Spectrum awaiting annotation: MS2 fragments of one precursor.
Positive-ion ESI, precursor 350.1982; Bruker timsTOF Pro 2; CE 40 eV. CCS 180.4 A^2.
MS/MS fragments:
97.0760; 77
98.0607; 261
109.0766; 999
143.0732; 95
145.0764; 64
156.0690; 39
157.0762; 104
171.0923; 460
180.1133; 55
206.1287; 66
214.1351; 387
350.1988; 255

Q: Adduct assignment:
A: [M+H]+
Q: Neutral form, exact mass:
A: 349.1903
Q: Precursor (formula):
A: C20H24N5O+
Q: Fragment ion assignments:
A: 214.1351 C13H16N3+, 171.0923 C11H11N2+, 109.0766 C6H9N2+
Q: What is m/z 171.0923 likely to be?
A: C11H11N2+
Q: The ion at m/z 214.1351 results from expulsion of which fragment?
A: C7H8N2O
Q: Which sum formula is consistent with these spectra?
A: C20H23N5O
Q: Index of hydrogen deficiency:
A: 12
Q: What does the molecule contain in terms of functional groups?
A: amide, aniline nitrogen, benzene ring, pyridine, piperazine, pyrazole
Q: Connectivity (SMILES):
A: Cc1cc(C)n(CC(=O)N2CCN(c3ccnc4ccccc34)CC2)n1
Q: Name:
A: 2-(3,5-dimethyl-1H-pyrazol-1-yl)-1-[4-(quinolin-4-yl)piperazin-1-yl]ethan-1-one
